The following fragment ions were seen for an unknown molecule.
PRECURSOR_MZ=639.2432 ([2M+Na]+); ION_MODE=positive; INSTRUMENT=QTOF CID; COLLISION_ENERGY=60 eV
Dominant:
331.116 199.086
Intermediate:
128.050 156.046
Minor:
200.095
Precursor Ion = C34H32N8NaO4+
Formula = C17H16N4O2
Rdbe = 12
Smiles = c1cc2ccccc2nc1C(=O)N(C)Cc1noc(C2CC2)n1
